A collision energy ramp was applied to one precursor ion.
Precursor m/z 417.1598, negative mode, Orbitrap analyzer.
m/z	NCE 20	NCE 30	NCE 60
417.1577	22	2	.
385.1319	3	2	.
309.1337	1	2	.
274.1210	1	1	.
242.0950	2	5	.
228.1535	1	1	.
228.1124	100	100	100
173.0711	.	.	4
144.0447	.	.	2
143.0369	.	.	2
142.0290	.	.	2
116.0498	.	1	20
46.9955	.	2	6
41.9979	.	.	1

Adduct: [M-H]-
Formula: C20H26N4O4S
Smiles: COC(=O)C(CCSC)NC(=O)N1CCN(C(=O)c2c[nH]c3ccccc23)CC1
